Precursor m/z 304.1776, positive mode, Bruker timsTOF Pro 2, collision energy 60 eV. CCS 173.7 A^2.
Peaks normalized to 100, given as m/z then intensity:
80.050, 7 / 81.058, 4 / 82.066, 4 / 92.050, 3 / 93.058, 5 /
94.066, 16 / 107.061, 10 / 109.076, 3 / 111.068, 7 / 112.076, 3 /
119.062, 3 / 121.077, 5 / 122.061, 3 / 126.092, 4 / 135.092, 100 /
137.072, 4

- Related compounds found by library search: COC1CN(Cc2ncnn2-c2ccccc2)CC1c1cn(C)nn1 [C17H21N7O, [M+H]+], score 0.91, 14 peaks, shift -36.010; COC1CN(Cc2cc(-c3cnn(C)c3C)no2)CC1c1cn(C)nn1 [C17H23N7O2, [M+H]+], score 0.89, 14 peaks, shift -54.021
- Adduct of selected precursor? [M+H]+
- Neutral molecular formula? C15H21N5O2
- What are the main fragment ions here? 135.092 C8H11N2+; 121.077 C7H9N2+; 107.061 C6H7N2+; 94.066 C6H8N+; 80.050 C5H6N+
- Candidate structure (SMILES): COC1CN(Cc2ncc(C3CC3)o2)CC1c1cn(C)nn1
